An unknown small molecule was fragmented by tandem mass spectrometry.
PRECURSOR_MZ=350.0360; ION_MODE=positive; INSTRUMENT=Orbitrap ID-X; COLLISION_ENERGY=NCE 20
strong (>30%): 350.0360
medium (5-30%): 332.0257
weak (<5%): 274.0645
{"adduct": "[M+H]+", "formula": "C15H12ClN3O3S", "smiles": "O=C(CCl)Nc1cccc(NC2=NS(=O)(=O)c3ccccc32)c1"}
